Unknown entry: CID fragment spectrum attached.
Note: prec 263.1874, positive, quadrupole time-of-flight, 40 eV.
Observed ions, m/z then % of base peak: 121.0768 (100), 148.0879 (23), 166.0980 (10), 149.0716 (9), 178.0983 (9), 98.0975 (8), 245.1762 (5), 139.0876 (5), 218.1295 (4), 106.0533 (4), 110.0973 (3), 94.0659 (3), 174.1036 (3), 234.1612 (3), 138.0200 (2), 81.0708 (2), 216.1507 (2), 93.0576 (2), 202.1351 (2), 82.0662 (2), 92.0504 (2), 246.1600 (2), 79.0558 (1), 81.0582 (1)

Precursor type [M+H]+; M(neutral) = 263.1874 - 1.0073 = 262.1801 Da.
Formula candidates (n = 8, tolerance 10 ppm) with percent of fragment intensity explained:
C11H23FN4O2 -1.5 ppm, 14%
C14H22N4O +2.9 ppm, 98%
C12H27N2O2P -3.4 ppm, 14%
C7H19FN10 +8.8 ppm, 34%
C11H26N4OS -10.0 ppm, 8%
m/z 149.0716 fits C8H9N2O+ from C14H22N4O but has no sub-formula in C7H19FN10.
Fragment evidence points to C14H22N4O; deviation +2.9 ppm, 6 rings plus double bonds.
Explained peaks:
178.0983 C9H12N3O+, loss of C5H11N
166.0980 C8H12N3O+, loss of C6H11N
149.0716 C8H9N2O+, loss of C6H14N2
148.0879 C8H10N3+, loss of C6H13NO
121.0768 C7H9N2+, loss of C7H14N2O
Pretty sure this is 4-(dimethylamino)-N-(2,2-dimethylpyrrolidin-3-yl)pyridine-2-carboxamide, C14H22N4O, SMILES C1(C)(C)NCCC1NC(=O)c1cc(N(C)C)ccn1.
